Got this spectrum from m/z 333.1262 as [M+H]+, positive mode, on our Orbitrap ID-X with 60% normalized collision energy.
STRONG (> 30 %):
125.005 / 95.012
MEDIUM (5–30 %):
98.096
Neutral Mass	332.1195
Formula	C17H20N2O3S
Fragments	125.005 C6H5OS+, 98.096 C6H12N+, 95.012 C5H3O2+
Groups	amide; piperidine; furan; thiophene
Smiles	Cc1csc(C(=O)NCC2CCN(C(=O)c3ccoc3)CC2)c1
